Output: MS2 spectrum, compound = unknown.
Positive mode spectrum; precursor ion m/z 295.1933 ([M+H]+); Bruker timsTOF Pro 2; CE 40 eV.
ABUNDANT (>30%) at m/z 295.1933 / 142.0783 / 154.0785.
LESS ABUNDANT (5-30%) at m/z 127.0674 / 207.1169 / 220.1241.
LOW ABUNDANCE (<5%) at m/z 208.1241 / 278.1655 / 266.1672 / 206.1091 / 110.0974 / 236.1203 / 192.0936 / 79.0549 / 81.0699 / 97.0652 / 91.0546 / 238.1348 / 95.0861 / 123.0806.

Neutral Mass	294.1856
Neutral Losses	H3N (ammonia) to 278.1655
Formula	C15H23FN4O
Rdbe	6
Smiles	Cc1nc(C)c(F)c(N2CC(CN)C3(CCOCC3)C2)n1
Name	1-[2-(5-fluoro-2,6-dimethylpyrimidin-4-yl)-8-oxa-2-azaspiro[4.5]decan-4-yl]methanamine
